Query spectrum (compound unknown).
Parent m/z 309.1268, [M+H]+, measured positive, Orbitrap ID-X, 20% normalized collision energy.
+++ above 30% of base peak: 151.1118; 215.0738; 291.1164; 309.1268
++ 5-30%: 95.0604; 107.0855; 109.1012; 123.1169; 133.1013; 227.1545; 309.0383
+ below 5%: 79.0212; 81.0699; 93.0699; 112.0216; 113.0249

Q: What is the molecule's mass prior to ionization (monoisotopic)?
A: 308.1195
Q: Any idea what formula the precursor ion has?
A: C15H21N2O3S+
Q: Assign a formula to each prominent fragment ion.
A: 291.1164 C15H19N2O2S+, 215.0738 C10H15O3S+, 151.1118 C10H15O+, 133.1013 C10H13+, 123.1169 C9H15+, 109.1012 C8H13+, 107.0855 C8H11+, 95.0604 C5H7N2+
Q: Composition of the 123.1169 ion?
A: C9H15+
Q: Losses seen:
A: H2O (water) to 291.1164
Q: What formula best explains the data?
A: C15H20N2O3S
Q: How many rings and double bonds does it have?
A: 7
Q: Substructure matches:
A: ketone, sulfonamide, pyridine
Q: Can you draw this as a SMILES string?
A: CC1(C)C2CCC1(CS(=O)(=O)Nc1ccccn1)C(=O)C2
